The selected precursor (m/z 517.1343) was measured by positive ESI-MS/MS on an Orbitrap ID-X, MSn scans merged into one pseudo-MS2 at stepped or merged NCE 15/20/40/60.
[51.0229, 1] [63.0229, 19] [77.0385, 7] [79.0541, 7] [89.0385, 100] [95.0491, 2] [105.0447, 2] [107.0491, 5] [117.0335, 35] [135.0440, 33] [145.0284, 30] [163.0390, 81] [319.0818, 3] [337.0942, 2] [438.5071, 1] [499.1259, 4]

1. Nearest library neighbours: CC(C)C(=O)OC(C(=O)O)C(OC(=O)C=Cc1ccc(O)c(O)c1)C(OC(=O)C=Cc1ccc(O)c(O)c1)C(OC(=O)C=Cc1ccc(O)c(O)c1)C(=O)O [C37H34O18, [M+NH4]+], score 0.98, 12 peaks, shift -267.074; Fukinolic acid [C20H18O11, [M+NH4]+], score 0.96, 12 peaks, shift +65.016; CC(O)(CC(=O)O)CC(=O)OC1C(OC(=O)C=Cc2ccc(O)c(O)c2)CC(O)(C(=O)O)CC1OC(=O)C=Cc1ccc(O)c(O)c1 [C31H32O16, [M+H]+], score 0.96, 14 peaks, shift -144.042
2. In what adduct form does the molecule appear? [M+H]+
3. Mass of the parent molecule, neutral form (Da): 516.1268
4. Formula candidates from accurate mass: C25H24O12 (+0.5 ppm), C14H28F3N4O9PS (+0.7 ppm), C37H21ClO (-2.1 ppm); 286 CHNOPSFCl formulas within 5 ppm
5. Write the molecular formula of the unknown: C25H24O12
6. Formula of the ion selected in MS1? C25H25O12+
7. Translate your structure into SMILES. c1(O)cc(C=CC(=O)OC2CC(O)(C(=O)O)CC(O)C2OC(=O)C=Cc2ccc(O)c(O)c2)ccc1O
